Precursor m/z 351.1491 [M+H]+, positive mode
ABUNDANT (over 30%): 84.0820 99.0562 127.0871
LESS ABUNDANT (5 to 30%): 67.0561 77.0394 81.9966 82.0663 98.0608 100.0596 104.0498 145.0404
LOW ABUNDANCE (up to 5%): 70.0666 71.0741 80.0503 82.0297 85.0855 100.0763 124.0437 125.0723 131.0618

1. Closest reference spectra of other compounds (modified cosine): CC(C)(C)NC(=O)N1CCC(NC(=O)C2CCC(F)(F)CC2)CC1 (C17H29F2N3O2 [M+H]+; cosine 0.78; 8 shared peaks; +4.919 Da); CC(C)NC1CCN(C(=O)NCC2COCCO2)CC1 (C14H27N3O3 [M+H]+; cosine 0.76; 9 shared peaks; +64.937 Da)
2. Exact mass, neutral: 350.1413
3. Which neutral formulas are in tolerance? C16H20ClFN6 (-1.1 ppm), C16H22N4O3S (+1.6 ppm), C14H27N2O4PS (-3.1 ppm); 72 CHNOPSFCl formulas within 10 ppm
4. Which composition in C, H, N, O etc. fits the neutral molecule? C16H22N4O3S
5. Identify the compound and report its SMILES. CCCS(=O)(=O)NC1CCN(c2nc(-c3ccccc3)no2)CC1
6. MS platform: Bruker timsTOF Pro 2
7. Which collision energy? 60 eV
8. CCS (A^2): 177.3
